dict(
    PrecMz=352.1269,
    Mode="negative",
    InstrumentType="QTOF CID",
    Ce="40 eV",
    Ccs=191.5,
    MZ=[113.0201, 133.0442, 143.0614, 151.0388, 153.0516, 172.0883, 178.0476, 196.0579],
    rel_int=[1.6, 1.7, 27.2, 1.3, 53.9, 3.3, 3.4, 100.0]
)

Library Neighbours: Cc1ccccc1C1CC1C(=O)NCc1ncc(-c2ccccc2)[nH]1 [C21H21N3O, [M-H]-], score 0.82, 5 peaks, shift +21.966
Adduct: [M-H]-
Formula: C20H17F2N3O
Smiles: O=C(NCc1ncc(-c2ccccc2)[nH]1)C1CC1c1ccc(F)c(F)c1
